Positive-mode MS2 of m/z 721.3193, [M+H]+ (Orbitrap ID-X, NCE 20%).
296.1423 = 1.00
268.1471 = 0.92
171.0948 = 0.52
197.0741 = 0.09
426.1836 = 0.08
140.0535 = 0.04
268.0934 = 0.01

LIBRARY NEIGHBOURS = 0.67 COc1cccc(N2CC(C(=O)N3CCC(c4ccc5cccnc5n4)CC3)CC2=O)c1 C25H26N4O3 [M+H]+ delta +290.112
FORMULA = C37H48N6O5S2
RDBE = 17
CLASS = Amino acids, peptides, and analogues
SMILES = CC(C)c1nc(CN(C)C(=O)NC(C(=O)NC(Cc2ccccc2)CC(O)C(Cc2ccccc2)NC(=O)OCc2cncs2)C(C)C)cs1
NAME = ritonavir
